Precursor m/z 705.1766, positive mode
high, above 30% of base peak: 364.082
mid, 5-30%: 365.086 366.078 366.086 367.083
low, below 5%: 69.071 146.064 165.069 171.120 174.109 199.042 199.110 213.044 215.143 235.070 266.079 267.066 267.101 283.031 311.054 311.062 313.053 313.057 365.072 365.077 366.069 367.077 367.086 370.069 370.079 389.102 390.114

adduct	[2M+Na]+
formula	C18H16ClN3O2
fragments	364.082 C18H16ClN3NaO2+
smiles	CNC(=O)c1ccc(NCc2cc(-c3ccccc3)no2)cc1Cl
name	2-chloro-N-methyl-4-{[(3-phenyl-1,2-oxazol-5-yl)methyl]amino}benzamide
instrument	Bruker timsTOF Pro 2
collision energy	60 eV
ccs	252.7
